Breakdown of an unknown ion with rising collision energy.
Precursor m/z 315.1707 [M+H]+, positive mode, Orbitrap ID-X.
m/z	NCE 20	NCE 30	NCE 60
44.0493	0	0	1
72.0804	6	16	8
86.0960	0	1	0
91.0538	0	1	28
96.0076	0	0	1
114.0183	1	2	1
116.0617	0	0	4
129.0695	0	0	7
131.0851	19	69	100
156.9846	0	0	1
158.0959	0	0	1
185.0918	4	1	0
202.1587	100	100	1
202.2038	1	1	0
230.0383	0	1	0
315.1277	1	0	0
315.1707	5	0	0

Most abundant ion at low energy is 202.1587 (C14H20N+); at high energy it is 131.0851 (C10H11+).
formula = C18H22N2O3
smiles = CCCN(Cc1nc(C(=O)O)co1)C1CCc2ccccc2C1
